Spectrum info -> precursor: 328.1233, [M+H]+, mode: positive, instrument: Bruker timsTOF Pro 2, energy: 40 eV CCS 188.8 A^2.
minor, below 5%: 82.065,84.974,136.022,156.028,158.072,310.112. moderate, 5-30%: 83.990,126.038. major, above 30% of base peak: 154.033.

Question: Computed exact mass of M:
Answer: 327.1154
Question: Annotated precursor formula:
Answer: C16H18N5OS+
Question: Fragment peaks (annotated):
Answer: 310.112 C16H16N5S+; 154.033 C7H8NOS+; 126.038 C6H8NS+; 83.990 C3H2NS+
Question: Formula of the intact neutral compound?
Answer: C16H17N5OS
Question: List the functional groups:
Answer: amide; benzene ring; thiazole
Question: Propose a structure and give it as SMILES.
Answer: CC(C)c1nc(C(=O)Nc2cccc(-c3ncn(C)n3)c2)cs1
Question: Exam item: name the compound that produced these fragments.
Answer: N-[3-(1-methyl-1H-1,2,4-triazol-3-yl)phenyl]-2-(propan-2-yl)-1,3-thiazole-4-carboxamide
